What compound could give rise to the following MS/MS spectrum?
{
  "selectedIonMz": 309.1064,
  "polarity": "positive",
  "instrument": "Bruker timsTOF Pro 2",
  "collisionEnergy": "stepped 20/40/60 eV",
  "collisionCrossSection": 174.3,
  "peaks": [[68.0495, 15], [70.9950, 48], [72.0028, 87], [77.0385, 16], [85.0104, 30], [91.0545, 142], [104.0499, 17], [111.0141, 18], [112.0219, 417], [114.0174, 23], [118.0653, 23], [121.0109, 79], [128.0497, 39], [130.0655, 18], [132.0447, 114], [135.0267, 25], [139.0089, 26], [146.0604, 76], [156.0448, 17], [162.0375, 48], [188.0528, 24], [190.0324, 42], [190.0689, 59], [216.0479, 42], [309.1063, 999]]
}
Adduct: [M+H]+
Neutral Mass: 308.0983
Precursor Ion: C18H17N2OS+
Fragments: 216.0479 C12H10NOS+; 190.0689 C11H12NS+; 112.0219 C5H6NS+; 91.0545 C7H7+
Diagnostic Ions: 91.0545 = benzyl/tropylium
Formula: C18H16N2OS
Rdbe: 12
Groups: amide, benzene ring, thiazole
Name: 2-benzyl-4-methyl-N-phenyl-1,3-thiazole-5-carboxamide
Smiles: Cc1nc(Cc2ccccc2)sc1C(=O)Nc1ccccc1
